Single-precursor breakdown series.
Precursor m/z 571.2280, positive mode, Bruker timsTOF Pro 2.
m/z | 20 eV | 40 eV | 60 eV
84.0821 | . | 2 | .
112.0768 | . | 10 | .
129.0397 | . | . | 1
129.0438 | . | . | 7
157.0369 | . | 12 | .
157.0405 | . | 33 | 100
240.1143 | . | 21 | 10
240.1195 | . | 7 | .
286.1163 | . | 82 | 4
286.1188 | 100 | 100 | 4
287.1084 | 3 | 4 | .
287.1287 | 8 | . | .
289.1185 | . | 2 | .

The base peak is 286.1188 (C15H16N3O3+) when the collision energy is low and 157.0405 (C9H5N2O+) when it is high.
{"adduct": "[2M+H]+", "fragments": "286.1188 C15H16N3O3+; 240.1143 C14H14N3O+; 157.0405 C9H5N2O+; 112.0768 C6H10NO+", "formula": "C15H15N3O3", "name": "3-methyl-1-(quinoxaline-6-carbonyl)pyrrolidine-3-carboxylic acid", "smiles": "CC1(C(=O)O)CCN(C(=O)c2ccc3nccnc3c2)C1"}
